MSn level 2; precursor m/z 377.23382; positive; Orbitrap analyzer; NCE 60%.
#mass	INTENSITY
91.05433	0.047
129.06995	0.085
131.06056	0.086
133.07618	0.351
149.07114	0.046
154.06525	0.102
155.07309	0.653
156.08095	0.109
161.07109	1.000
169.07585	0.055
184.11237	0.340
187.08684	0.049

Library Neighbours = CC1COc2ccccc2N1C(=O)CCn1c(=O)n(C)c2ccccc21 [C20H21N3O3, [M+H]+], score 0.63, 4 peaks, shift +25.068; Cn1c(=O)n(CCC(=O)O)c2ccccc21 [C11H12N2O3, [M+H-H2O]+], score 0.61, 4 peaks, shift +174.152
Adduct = [M+H]+
Formula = C23H28N4O
Diagnostic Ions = 91.05433 = benzyl/tropylium
Rdbe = 12
Groups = amide, benzene ring, pyridine, indole, piperidine
Smiles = CCc1cccc2c(C3CCN(c4ncccc4C(=O)N(C)C)CC3)c[nH]c12
